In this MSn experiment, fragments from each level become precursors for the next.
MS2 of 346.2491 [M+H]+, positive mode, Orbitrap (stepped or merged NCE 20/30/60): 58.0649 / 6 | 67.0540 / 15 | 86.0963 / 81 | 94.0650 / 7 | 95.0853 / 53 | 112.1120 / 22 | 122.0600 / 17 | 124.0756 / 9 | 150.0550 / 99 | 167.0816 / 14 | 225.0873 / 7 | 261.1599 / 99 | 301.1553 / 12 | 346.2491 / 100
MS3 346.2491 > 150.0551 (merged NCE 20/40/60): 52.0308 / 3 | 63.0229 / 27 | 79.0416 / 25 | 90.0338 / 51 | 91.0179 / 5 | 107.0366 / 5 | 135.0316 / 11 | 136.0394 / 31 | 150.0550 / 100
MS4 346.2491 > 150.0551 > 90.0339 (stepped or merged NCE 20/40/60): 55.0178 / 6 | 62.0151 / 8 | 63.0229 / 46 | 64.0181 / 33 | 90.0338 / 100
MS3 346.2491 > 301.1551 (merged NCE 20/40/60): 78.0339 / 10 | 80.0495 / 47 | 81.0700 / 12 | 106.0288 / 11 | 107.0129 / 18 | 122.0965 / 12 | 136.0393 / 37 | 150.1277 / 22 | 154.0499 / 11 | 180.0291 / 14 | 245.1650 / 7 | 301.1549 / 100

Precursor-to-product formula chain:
C20H32N3O2+ -(C12H24N2)-> C8H8NO2+ -(C2H4O2)-> C6H4N+
C20H32N3O2+ -(H13O2)-> C20H19N3+
Best-fit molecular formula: C20H31N3O2. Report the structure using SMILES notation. COc1ccc(CC(=O)NCC2(N3CCCCC3)CCCCC2)nc1.
